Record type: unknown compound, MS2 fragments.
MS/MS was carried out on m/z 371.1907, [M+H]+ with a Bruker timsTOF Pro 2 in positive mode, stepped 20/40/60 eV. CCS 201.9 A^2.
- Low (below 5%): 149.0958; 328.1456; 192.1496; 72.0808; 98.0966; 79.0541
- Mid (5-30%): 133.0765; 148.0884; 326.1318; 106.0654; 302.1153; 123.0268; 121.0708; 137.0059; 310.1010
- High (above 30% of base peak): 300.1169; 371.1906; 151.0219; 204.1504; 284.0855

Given [M+H]+, one obtains M = 371.1907 - 1.0073 = 370.1834 Da.
formula_candidates=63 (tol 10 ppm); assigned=C20H26N4OS; error=+1.9 ppm; rdbe=10
Here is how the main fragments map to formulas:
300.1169 C16H18N3OS+, loss of C4H9N
284.0855 C15H14N3OS+, loss of C5H13N
204.1504 C12H18N3+, loss of C8H9NOS
151.0219 C8H7OS+, loss of C12H20N4
133.0765 C8H9N2+, loss of C12H18N2OS
Explained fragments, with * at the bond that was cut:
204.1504 *Cc1ccc(N2CCN(CC)CC2)nc1
151.0219 *C(=O)c1ccc(SC)cc1
Confirmed: CCN1CCN(c2ccc(CNC(=O)c3ccc(SC)cc3)cn2)CC1 (C20H26N4OS).
Exact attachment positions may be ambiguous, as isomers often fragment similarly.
